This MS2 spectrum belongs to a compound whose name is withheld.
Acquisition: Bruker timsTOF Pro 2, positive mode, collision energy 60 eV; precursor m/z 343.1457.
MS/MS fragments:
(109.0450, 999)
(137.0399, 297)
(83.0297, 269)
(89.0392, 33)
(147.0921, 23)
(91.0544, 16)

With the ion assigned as [M+H]+, the free molecule has mass 343.1457 - 1.0073 = 342.1384.
Of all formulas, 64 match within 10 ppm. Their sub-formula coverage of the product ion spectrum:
C19H19FN2O3 +1.3 ppm, 100%
C16H20F2N2O4 -2.0 ppm, 100%
C17H16F2N6 -5.9 ppm, 100%
No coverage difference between C19H19FN2O3 and C17H16F2N6 was observed; formula = C19H19FN2O3 (+1.3 ppm, RDBE 11).
Observed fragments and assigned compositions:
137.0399 C8H6FO+, loss of C11H14N2O2
109.0450 C7H6F+, loss of C12H14N2O3; fluorobenzyl
83.0297 C5H4F+, loss of C14H16N2O3
Our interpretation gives 4-[(6-fluoro-2,4-dihydro-1,3-benzodioxin-8-yl)methyl]-3-phenylpiperazin-2-one (C19H19FN2O3): O1COc2c(cc(F)cc2CN2CCNC(=O)C2c2ccccc2)C1
